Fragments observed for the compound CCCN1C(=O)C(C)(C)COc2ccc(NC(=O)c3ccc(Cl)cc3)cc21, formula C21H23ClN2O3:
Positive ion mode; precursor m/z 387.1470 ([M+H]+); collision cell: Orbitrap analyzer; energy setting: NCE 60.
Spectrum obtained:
**abundant (above 30% of base peak)** 138.994 [C7H4ClO+]
**less abundant (5-30%)** 139.006; 205.097 [C11H13N2O2+]; 273.043 [C14H10ClN2O2+]; 129.010
